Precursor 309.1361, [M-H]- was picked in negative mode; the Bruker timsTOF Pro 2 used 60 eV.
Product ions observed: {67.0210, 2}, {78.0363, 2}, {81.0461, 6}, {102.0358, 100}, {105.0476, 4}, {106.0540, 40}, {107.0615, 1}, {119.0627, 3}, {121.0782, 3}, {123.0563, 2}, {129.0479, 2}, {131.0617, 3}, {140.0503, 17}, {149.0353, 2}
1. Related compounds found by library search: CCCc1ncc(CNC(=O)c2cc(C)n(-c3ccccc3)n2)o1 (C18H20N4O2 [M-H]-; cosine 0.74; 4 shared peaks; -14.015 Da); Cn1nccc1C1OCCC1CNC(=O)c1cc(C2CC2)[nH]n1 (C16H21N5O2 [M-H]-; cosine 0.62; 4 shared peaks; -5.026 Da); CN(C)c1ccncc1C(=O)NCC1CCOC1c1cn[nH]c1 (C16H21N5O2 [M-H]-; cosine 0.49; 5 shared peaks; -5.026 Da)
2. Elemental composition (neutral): C17H18N4O2
3. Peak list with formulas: 140.0503 C10H6N-; 106.0540 C6H6N2-; 102.0358 C7H4N-
4. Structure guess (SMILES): Cn1nccc1C1OCCC1C(=O)NCc1cccc(C#N)c1
5. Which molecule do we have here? (2R,3R)-N-[(3-cyanophenyl)methyl]-2-(1-methyl-1H-pyrazol-5-yl)oxolane-3-carboxamide
